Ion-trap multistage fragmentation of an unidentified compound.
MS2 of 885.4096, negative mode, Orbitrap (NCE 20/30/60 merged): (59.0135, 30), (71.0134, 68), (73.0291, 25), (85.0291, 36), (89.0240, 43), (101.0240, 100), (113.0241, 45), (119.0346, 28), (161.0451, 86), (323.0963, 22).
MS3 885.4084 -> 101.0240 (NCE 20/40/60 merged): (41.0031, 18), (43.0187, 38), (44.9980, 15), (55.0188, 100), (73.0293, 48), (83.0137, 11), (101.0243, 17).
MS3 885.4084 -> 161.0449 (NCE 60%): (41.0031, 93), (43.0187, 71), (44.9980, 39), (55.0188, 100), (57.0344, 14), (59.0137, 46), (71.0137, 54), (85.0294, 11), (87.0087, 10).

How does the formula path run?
C43H65O19- -(C39H60O16)-> C4H5O3-
C43H65O19- -(C37H56O14)-> C6H9O5-
PRECURSOR_TYPE: [M+HCOO]-. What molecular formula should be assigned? C42H64O17. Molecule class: Organooxygen compounds / Carbohydrates and carbohydrate conjugates. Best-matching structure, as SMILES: CC12CCC3C(CCC1C1=CC(=O)OC1)(CCC1CC(OC4CC(OC)C(OC5OC(COC6OC(CO)C(O)C(O)C6O)C(O)C(O)C5O)C(C)O4)CCC13C)C2=O. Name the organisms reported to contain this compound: Nerium oleander.
